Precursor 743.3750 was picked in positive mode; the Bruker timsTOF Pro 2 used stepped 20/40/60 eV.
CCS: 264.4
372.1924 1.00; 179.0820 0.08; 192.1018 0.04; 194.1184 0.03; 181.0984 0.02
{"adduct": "[2M+H]+", "neutral_mass": "371.1845", "formula": "C20H25N3O4", "fragments": "372.1924 C20H26N3O4+; 192.1018 C11H14NO2+; 179.0820 C9H11N2O2+", "rdbe": "10", "smiles": "n1cn(CC(=O)N2CCc3cc(OC)c(OC)cc3C2)c(=O)cc1C(C)C"}
